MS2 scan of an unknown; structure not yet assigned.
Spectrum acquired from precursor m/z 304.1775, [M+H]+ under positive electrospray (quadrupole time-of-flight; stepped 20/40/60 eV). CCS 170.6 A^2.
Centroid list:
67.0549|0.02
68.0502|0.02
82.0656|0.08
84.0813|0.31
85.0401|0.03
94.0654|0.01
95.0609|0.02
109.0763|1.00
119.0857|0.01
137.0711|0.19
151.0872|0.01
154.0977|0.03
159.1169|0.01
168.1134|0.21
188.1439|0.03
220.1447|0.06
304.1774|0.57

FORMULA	C15H21N5O2
SMILES	Cc1c(CC(=O)NC2CCCC2Oc2cn[nH]c2)cnn1C
NAME	2-(1,5-dimethyl-1H-pyrazol-4-yl)-N-[(1S,2R)-2-(1H-pyrazol-4-yloxy)cyclopentyl]acetamide
